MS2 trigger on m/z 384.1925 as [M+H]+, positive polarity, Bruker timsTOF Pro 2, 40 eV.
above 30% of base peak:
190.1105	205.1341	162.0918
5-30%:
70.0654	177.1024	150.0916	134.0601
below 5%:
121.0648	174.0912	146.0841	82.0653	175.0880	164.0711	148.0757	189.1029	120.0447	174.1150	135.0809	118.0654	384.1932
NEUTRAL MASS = 383.1845
FORMULA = C21H25N3O4
SMILES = COc1ccccc1N1CCN(CC(=O)Nc2ccc3c(c2)OCCO3)CC1
